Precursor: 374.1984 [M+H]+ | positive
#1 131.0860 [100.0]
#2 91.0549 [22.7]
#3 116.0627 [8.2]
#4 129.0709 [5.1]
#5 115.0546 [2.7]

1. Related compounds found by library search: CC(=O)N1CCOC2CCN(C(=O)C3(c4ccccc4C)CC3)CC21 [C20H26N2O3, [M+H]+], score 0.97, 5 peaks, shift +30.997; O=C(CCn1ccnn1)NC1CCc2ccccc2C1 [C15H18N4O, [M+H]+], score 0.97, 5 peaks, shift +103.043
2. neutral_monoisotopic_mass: 373.1903
3. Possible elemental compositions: C22H23N5O (+2.3 ppm), C13H26F3N5O4 (-6.9 ppm), C11H29ClFN9S (-7.5 ppm), C16H28ClN5O3 (+8.2 ppm), C22H28FNOS (+9.5 ppm); 51 CHNOPSFCl formulas within 10 ppm
4. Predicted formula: C22H23N5O
5. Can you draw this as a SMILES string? CN(Cc1nnc2n(C)c(=O)c3ccccc3n12)C1CCCc2ccccc21
6. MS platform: Bruker timsTOF Pro 2
7. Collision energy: 60 eV
8. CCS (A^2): 177.9
